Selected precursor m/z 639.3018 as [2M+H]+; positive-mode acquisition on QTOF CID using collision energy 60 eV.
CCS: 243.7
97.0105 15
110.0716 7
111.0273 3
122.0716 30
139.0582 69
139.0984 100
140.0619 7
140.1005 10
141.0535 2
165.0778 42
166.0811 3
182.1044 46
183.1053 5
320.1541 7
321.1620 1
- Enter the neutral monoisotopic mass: 319.1467
- Suggest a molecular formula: C15H21N5OS
- Product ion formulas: 182.1044 C7H12N5O+, 139.0984 C6H11N4+, 139.0582 C8H11S+
- Canonical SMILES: CC(C)C(NC(=O)NCc1nnc2n1CCC2)c1cccs1
